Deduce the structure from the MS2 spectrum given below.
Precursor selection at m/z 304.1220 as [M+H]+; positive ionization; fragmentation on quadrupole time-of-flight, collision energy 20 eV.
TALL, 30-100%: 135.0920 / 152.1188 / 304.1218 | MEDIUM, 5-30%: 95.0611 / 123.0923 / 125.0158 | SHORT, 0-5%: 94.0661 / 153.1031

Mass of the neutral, [M+H]+ basis: 304.1220 - 1.0073 = 303.1147 Da
35 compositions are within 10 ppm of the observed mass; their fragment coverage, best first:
C11H15F2N5O3 +1.4 ppm, 100%
C14H17N5OS -2.2 ppm, 100%
C16H18ClN3O +2.9 ppm, 100%
C15H18N3O2P +3.5 ppm, 100%
C17H13N5O +9.0 ppm, 100%
Coverage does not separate C16H18ClN3O from C17H13N5O; the formula is C16H18ClN3O (+2.9 ppm, RDBE 9).
Diagnostic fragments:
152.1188 C8H14N3+, loss of C8H5ClO
135.0920 C8H11N2+, loss of C8H8ClNO
125.0158 C7H6Cl+, loss of C9H13N3O; chlorobenzyl
123.0923 C7H11N2+, loss of C9H8ClNO
95.0611 C5H7N2+, loss of C11H12ClNO
Substructures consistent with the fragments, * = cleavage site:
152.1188 *N1CC(Cc2cnn(C)c2)C1
135.0920 *CC(C*)Cc1cnn(C)c1
125.0158 *Cc1ccc(Cl)cc1
95.0611 *Cc1cnn(C)c1
Annotation: Cn1cc(CC2CN(C(=O)Cc3ccc(Cl)cc3)C2)cn1, C16H18ClN3O
